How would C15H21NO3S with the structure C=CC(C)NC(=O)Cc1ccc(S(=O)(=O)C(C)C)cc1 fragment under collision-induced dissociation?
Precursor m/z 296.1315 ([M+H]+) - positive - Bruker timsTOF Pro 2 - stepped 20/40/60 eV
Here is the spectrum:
> 30 %	91.055 [C7H7+], 139.022 [C7H7OS+], 182.028 [C8H8NO2S+], 200.038 [C8H10NO3S+], 296.132 [C15H22NO3S+]
5–30 %	72.081 [C4H10N+], 107.050, 111.027 [C6H7S+], 165.001 [C8H5O2S+], 242.085 [C11H16NO3S+], 254.085 [C12H16NO3S+]
≤ 5 %	77.039 [C6H5+], 122.019 [C7H6S+], 183.012 [C8H7O3S+], 236.076 [C12H14NO2S+]
